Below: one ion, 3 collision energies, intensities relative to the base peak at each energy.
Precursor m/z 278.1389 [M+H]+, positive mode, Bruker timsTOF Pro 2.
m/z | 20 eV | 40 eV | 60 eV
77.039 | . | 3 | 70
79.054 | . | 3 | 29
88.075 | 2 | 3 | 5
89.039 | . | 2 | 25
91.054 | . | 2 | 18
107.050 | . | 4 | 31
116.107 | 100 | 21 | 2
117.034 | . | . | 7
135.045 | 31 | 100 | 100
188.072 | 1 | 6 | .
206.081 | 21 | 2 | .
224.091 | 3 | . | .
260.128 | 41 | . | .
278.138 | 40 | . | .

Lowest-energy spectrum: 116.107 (C6H14NO+) on top. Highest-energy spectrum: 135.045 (C8H7O2+) on top.
formula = C15H19NO4
smiles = CC1CCOCCN1C(=O)Cc1cccc(C(=O)O)c1
